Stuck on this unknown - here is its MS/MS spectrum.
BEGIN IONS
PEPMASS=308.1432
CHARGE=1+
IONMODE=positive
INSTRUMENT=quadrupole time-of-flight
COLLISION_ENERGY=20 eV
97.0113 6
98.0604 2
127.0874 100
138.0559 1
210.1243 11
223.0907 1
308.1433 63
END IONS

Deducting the [M+H]+ adduct from the precursor gives 308.1432 - 1.0073 = 307.1359 Da.
Formula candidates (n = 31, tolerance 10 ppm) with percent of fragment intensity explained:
C15H21N3O2S +1.5 ppm, 100%
C12H22FN3O3S -2.2 ppm, 100%
C12H19F2N3O4 +5.1 ppm, 100%
C8H18FN9OS +6.6 ppm, 100%
Coverage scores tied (C15H21N3O2S, C12H19F2N3O4); formula set to C15H21N3O2S (+1.5 ppm, RDBE 7).
Fragments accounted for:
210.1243 C10H16N3O2+, loss of C5H6S
127.0874 C6H11N2O+, loss of C9H11NOS
97.0113 C5H5S+, loss of C10H17N3O2
Structure: NC(=O)C1CCN(CC(=O)N(Cc2ccsc2)C2CC2)C1 (C15H21N3O2S).
Remember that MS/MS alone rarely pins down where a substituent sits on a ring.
